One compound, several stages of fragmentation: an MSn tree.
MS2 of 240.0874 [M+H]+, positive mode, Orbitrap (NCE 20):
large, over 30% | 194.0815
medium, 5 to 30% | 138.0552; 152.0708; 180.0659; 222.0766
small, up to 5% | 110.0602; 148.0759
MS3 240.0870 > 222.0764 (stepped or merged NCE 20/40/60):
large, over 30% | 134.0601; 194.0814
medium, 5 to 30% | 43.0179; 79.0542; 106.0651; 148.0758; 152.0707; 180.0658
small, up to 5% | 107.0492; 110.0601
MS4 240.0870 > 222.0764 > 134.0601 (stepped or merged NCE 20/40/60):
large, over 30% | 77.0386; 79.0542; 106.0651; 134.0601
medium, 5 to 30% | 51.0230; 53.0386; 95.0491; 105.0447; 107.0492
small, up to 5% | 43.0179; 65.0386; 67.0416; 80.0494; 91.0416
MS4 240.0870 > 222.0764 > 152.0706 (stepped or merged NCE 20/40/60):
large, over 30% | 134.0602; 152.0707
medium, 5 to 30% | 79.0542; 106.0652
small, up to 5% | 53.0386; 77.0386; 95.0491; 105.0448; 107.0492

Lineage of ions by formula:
C11H14NO5+ -(H2O)-> C11H12NO4+ -(C3H4O3)-> C8H8NO+
C11H14NO5+ -(H2O)-> C11H12NO4+ -(C3H2O2)-> C8H10NO2+
Q: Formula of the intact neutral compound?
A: C11H13NO5
Q: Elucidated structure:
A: CC(=O)c1[nH]cc(CCC(=O)O)c1CC(=O)O
Q: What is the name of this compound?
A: 3-[5-acetyl-4-(carboxymethyl)-1H-pyrrol-3-yl]propanoic acid
